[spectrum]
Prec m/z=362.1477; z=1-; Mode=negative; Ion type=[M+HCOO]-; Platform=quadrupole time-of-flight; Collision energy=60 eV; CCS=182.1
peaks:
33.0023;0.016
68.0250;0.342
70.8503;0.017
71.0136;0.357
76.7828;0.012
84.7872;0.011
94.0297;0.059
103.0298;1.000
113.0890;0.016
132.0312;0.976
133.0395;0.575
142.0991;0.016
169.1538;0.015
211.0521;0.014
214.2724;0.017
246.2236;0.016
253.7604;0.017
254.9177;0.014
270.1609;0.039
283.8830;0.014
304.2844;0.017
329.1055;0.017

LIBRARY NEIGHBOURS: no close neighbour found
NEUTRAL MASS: 317.1488
FORMULA: C15H19N5O3
SMILES: CCOc1ncccc1C(=O)N1CCC(O)(Cn2ccnn2)C1
